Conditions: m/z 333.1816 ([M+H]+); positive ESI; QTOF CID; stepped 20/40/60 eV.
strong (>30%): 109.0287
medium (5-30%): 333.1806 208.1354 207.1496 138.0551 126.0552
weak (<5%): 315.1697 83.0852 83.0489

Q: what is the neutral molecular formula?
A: C18H24N2O4
Q: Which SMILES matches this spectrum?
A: Cc1occc1C(=O)NCC(C)(NC(=O)c1ccoc1C)C(C)C
Q: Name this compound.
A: N-{2,3-dimethyl-1-[(2-methylfuran-3-yl)formamido]butan-2-yl}-2-methylfuran-3-carboxamide
